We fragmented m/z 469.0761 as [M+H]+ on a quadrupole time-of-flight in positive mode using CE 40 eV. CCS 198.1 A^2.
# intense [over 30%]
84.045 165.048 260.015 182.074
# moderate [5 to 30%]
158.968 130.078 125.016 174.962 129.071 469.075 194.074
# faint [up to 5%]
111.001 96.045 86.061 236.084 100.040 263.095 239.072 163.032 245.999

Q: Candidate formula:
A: C21H22Cl2N2O4S
Q: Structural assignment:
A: O=C(C1CN(S(=O)(=O)c2ccccc2Cl)CCO1)N1CC(Cc2ccc(Cl)cc2)C1
